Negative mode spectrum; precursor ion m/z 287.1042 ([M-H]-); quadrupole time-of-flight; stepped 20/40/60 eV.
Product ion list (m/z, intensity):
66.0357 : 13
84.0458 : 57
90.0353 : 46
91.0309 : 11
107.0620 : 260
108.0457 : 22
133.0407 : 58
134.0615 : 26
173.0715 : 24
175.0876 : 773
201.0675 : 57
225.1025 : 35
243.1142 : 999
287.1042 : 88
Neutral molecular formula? C15H16N2O4. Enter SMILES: O=C(Nc1cccc(NC(=O)C2(C(=O)O)CC2)c1)C1CC1.
